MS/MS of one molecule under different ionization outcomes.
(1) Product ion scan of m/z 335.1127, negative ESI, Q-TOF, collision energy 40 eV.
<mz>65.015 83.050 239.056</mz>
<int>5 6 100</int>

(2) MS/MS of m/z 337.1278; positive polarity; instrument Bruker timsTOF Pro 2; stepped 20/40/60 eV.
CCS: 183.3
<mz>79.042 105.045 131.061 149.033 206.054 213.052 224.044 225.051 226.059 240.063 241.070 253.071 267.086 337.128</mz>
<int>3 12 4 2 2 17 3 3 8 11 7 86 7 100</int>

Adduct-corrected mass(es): 336.1200 from 335.1127 as [M-H]-; 336.1205 from 337.1278 as [M+H]+.
FORMULA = C16H15F3N4O
FRAGMENTS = from the [M-H]- precursor, 239.056 C10H6F3N4-, 83.050 C5H7O-
SMILES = OC12CCN(c3cc(C(F)(F)F)nc(-c4ccncc4)n3)CC1C2
